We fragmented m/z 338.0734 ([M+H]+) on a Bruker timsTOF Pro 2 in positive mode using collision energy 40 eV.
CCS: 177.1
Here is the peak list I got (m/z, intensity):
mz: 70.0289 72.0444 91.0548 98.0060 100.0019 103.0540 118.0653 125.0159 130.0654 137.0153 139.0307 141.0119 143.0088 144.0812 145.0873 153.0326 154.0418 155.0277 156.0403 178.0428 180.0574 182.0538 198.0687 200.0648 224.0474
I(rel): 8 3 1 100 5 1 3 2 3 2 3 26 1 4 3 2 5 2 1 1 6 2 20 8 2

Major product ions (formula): 198.0687 C10H13ClNO+, 180.0574 C10H11ClN+, 154.0418 C8H9ClN+, 144.0812 C10H10N+, 141.0119 C5H5N2OS+, 130.0654 C9H8N+, 98.0060 C4H4NS+, 70.0289 C3H4NO+. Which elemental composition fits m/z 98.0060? C4H4NS+. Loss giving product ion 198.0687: C5H4N2OS. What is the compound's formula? C15H16ClN3O2S. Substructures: urea, benzene ring, morpholine, thiazole, aryl chloride. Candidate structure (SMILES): O=C(NCc1nccs1)N1CCOC(c2ccccc2Cl)C1.
